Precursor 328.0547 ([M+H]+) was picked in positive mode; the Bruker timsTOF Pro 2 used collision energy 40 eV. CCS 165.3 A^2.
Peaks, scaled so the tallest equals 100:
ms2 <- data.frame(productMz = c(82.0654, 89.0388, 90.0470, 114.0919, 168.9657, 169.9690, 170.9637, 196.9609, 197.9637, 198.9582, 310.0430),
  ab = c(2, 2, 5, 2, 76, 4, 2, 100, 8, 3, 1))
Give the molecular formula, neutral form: C14H18BrNO3. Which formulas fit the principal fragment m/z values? 196.9609 C8H6BrO+, 168.9657 C7H6Br+, 90.0470 C7H6+. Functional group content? amide; alcohol; methoxy; benzene ring; pyrrolidine; aryl bromide. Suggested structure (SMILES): COC1CC(CO)N(C(=O)c2cc(Br)ccc2C)C1.
